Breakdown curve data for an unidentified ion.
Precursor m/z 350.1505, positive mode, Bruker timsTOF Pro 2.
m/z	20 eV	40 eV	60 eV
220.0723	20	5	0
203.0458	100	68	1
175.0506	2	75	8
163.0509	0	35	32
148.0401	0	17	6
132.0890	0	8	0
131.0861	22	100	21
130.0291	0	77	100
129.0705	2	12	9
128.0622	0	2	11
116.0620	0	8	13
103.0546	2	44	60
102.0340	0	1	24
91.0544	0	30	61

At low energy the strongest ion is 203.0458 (C10H7N2O3+), but at high energy 130.0291 (C8H4NO+) outgrows it.
1. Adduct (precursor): [M+H]+
2. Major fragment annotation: 220.0723 C10H10N3O3+, 203.0458 C10H7N2O3+, 175.0506 C9H7N2O2+, 163.0509 C8H7N2O2+, 131.0861 C10H11+, 130.0291 C8H4NO+, 129.0705 C10H9+, 128.0622 C10H8+
3. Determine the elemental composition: C20H19N3O3
4. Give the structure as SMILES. O=C(Cn1[nH]c(=O)c2ccccc2c1=O)NC1(c2ccccc2)CCC1
